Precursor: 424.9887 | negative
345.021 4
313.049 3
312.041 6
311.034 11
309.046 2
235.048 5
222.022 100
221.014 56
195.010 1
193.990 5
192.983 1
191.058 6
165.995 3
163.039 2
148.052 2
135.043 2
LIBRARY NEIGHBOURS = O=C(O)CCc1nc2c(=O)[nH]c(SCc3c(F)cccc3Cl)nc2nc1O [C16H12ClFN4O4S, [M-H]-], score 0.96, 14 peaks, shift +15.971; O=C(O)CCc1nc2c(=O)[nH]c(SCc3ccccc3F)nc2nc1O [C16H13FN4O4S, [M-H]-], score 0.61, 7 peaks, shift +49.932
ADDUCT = [M-H]-
FORMULA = C16H12Cl2N4O4S
SMILES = C(Sc1nc2nc(O)c(CCC(=O)O)nc2c(=O)[nH]1)c1c(Cl)cccc1Cl
INSTRUMENT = Bruker timsTOF Pro 2
COLLISION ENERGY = 40 eV
CCS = 196.6
